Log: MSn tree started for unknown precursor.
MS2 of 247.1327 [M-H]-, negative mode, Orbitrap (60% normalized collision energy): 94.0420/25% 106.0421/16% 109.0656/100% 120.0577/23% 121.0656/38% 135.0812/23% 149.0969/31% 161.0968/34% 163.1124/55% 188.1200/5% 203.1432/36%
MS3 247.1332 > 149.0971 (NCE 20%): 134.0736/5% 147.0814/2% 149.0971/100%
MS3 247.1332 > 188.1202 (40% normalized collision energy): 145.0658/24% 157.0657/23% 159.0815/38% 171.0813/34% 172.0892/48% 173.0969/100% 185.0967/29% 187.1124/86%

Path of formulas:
C15H19O3- -(C5H6O2)-> C10H13O-
C15H19O3- -(C2H3O2)-> C13H16O-
{"formula": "C15H20O3", "smiles": "C1C(=O)C(C)=C2CC(C(=C)C(=O)O)CCC(C)C12", "name": "Rupestonic acid", "main_family": "Asteraceae"}
